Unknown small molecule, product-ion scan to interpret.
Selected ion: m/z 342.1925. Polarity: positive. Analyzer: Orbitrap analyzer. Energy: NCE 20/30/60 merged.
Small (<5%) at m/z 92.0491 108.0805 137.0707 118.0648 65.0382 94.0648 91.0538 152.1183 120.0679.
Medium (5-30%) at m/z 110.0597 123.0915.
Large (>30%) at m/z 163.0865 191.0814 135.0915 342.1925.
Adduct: [M+H]+
Neutral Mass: 341.1852
Formula: C18H23N5O2
Rdbe: 10
Smiles: CC(C(=O)NCc1cccnc1N(C)C)n1nc2c(cc1=O)CCC2
